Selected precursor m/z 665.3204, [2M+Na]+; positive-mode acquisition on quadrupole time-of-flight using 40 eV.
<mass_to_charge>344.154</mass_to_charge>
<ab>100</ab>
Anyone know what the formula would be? C17H21F2N3O
Write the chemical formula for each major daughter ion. 344.154 C17H21F2N3NaO+
